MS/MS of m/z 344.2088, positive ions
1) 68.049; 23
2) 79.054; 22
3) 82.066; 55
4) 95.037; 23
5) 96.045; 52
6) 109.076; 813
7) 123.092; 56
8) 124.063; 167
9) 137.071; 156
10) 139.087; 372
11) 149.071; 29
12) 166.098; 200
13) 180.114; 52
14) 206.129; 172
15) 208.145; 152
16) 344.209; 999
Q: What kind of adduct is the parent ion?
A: [M+H]+
Q: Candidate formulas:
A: C18H25N5O2 (+2.0 ppm), C16H30N3O3P (-2.8 ppm), C17H30ClN3O2 (-3.3 ppm), C12H30ClN5O4 (+8.4 ppm), C11H30N5O5P (+8.9 ppm); 29 CHNOPSFCl formulas within 10 ppm
Q: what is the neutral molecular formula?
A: C18H25N5O2
Q: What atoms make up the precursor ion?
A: C18H26N5O2+
Q: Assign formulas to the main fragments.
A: 208.145 C11H18N3O+; 206.129 C11H16N3O+; 166.098 C8H12N3O+; 139.087 C7H11N2O+; 137.071 C7H9N2O+; 123.092 C7H11N2+; 109.076 C6H9N2+; 82.066 C5H8N+
Q: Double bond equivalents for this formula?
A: 9
Q: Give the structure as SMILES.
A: Cc1cc(C)nn1CC(=O)N1CCC(Oc2cccnc2N(C)C)C1
Q: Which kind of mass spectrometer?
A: Bruker timsTOF Pro 2
Q: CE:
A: stepped 20/40/60 eV
Q: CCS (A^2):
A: 171.7
